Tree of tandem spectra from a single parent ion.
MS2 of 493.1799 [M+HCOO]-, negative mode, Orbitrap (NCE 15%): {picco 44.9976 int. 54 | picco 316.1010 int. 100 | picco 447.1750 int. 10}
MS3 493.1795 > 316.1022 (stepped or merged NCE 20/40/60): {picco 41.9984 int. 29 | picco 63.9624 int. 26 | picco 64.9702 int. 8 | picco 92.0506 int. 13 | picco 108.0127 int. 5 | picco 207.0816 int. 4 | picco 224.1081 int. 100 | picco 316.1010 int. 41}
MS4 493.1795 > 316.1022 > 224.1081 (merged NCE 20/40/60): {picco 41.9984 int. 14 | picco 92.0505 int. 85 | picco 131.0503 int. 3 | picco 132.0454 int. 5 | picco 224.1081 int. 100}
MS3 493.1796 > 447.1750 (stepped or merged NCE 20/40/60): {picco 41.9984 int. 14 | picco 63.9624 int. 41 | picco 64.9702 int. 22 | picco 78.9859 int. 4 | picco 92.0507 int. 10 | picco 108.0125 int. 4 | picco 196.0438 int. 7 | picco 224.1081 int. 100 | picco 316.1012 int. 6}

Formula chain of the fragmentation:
C27H29N2O5S- -(C10H11NO2)-> C17H18NO3S- -(C2H4O2S)-> C15H14NO-
C27H29N2O5S- -(CH2O2)-> C26H27N2O3S-
- Suggest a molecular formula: C26H28N2O3S
- Annotated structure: O=C(CC(c1ccccc1)c1ccccc1)NCCS(=O)(=O)N1CCc2ccccc2C1
